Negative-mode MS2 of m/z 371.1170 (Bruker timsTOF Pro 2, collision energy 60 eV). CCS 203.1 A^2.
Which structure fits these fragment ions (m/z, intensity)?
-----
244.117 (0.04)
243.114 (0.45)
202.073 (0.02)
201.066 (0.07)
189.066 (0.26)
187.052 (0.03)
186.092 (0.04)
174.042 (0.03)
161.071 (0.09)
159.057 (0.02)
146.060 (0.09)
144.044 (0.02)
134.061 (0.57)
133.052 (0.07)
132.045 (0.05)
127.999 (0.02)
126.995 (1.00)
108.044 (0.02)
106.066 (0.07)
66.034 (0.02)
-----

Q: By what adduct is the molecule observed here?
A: [M-H]-
Q: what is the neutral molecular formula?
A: C20H21ClN2O3
Q: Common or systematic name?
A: 4-[4-(2-chlorophenoxy)piperidine-1-carbonyl]-6-cyclopropyl-1,2-dihydropyridin-2-one
Q: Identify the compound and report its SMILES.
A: O=C(c1cc(C2CC2)[nH]c(=O)c1)N1CCC(Oc2ccccc2Cl)CC1
